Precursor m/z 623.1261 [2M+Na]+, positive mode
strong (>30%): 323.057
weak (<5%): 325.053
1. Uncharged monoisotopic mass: 300.0677
2. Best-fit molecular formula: C13H14ClFN2O3
3. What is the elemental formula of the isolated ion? C26H28Cl2F2N4NaO6+
4. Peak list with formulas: 323.057 C13H14ClFN2NaO3+
5. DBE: 7
6. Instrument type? Bruker timsTOF Pro 2
7. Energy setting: 20 eV
8. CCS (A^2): 241.4
